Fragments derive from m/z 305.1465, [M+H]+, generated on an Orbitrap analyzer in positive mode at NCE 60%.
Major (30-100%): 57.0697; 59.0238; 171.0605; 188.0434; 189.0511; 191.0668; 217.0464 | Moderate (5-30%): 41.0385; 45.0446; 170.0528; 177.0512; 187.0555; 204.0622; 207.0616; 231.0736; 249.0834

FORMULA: C17H18F2N2O
FRAGMENTS: 217.0464 C13H7F2O+, 189.0511 C12H7F2+, 188.0434 C12H6F2+, 171.0605 C12H8F+, 59.0238 CH3N2O+
SMILES: CCCCNNC(=O)c1ccc(-c2cccc(F)c2F)cc1
